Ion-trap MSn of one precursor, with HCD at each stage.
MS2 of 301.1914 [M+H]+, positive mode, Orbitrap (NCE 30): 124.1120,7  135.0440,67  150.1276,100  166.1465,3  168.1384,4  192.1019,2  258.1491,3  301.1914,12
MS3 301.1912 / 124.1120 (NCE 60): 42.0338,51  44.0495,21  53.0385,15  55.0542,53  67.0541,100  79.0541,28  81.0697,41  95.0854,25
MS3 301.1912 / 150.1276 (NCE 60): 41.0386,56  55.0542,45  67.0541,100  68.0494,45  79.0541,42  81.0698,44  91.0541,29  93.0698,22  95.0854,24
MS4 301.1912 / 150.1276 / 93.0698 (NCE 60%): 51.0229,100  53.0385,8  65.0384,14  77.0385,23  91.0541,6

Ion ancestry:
C18H25N2O2+, minus C10H11NO2 gives C8H14N+
C18H25N2O2+, minus C8H9NO2 gives C10H16N+, minus C3H7N gives C7H9+
Formula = C18H24N2O2
Smiles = COc1ccccc1C(=O)N1CC(N2CC3CCCC3C2)C1
